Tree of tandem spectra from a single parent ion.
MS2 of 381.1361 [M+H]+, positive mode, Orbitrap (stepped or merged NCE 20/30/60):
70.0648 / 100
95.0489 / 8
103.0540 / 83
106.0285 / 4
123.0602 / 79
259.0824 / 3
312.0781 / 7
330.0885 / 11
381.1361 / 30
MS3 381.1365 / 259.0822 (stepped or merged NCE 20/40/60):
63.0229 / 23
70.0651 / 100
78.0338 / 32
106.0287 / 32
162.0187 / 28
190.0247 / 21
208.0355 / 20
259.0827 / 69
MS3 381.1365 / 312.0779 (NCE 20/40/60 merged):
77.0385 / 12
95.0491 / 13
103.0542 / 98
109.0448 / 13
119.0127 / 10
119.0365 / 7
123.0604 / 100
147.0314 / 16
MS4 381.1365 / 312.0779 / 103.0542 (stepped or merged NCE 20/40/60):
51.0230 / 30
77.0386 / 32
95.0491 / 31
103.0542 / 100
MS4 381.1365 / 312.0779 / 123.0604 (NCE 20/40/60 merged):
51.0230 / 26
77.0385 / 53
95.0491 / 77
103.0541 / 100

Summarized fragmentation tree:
C20H18FN4O3+, minus C8H7F gives C12H11N4O3+
C20H18FN4O3+, minus C4H7N gives C16H11FN3O3+, minus C8H4FN3O3 gives C8H7+
C20H18FN4O3+, minus C4H7N gives C16H11FN3O3+, minus C8H3N3O3 gives C8H8F+
formula	C20H17FN4O3
smiles	O=C1c2cc3nnn(CCc4cccc(F)c4)c(=O)c3cc2OCN1C1CC1
name	Tulrampator
